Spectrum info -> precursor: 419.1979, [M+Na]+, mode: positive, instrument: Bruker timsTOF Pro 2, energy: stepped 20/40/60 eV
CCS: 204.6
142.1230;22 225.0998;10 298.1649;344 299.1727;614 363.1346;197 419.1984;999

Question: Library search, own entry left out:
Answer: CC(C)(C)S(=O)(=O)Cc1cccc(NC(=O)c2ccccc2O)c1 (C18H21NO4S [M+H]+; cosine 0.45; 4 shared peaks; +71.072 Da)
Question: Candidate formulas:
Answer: C20H32N2O4S (+1.0 ppm), C16H32N2O9 (-5.3 ppm), C24H24N6 (+6.1 ppm), C17H36N2O4S2 (-7.5 ppm), C15H30ClFN6O3 (+8.8 ppm); 73 CHNOPSFCl formulas within 10 ppm
Question: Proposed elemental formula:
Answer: C20H32N2O4S
Question: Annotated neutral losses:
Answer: C4H8 (butene) to 363.1346
Question: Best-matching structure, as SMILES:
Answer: CCCCN1CCOCC1C(=O)Nc1cccc(CS(=O)(=O)C(C)(C)C)c1
